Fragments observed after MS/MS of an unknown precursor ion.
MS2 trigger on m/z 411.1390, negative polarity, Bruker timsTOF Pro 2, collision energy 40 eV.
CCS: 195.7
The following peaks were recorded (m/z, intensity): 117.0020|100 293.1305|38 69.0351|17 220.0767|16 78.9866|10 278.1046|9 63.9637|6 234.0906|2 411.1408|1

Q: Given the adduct [M-H]-, what is the neutral mass? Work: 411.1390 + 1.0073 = 412.1463 Da.
Against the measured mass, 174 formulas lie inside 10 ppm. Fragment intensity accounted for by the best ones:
C15H29F4O4PS +0.6 ppm, 100%
C13H26FN6O4PS +1.2 ppm, 100%
C22H24N2O4S +1.5 ppm, 100%
C10H27F2N6O5PS -1.6 ppm, 100%
Parsimony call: C22H24N2O4S (+1.5 ppm, RDBE 12) beats C15H29F4O4PS, which covers the fragments equally but needs more heteroatom kinds.
Sub-formulas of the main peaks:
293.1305 C18H17N2O2-, loss of C4H6O2S
220.0767 C15H10NO-, loss of C7H13NO3S
117.0020 C4H5O2S-, loss of C18H18N2O2
78.9866 CH3O2S-, loss of C21H20N2O2
69.0351 C4H5O-, loss of C18H18N2O3S
63.9637 O2S-, loss of C22H23N2O2
Substructures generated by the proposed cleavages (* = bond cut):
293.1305 *NC(=O)CCc1c(-c2ccc(OC)cc2)[nH]c2ccccc12
220.0767 *c1c(-c2ccc(OC)cc2)[nH]c2ccccc12
117.0020 *C1CCS(=O)(=O)C1
The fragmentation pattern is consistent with COc1ccc(-c2[nH]c3ccccc3c2CCC(=O)NC2CCS(=O)(=O)C2)cc1, formula C22H24N2O4S.
